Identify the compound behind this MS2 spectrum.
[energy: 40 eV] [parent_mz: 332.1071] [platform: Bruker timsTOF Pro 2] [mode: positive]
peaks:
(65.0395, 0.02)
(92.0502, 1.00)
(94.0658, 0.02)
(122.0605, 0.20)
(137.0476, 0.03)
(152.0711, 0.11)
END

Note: [M+H]+ assumed; M = 332.1071 - 1.0073 = 331.0998 Da.
Taking C16H17N3O3S from the 67 candidates at 10 ppm (+2.3 ppm error, RDBE 10).
Explained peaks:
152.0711 C8H10NO2+, loss of C8H8N2OS
122.0605 C7H8NO+, loss of C9H10N2O2S
92.0502 C6H6N+, loss of C10H12N2O3S
Give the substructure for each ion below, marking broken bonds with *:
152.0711 *Cc1nccc(OC)c1OC
Identified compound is 3-[(3,4-dimethoxypyridin-2-yl)methyl]-6-ethyl-3H,4H-thieno[2,3-d]pyrimidin-4-one; C16H17N3O3S; CCc1cc2c(=O)n(Cc3nccc(OC)c3OC)cnc2s1
